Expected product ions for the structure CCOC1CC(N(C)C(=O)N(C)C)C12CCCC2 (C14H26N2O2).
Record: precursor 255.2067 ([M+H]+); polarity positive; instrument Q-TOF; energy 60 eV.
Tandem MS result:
65.038 3 C5H5+
72.045 100 C3H6NO+
77.039 59 C6H5+
79.054 81 C6H7+
81.070 10 C6H9+
91.055 32 C7H7+
105.070 5 C8H9+
107.085 2 C8H11+
Collision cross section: 157.6
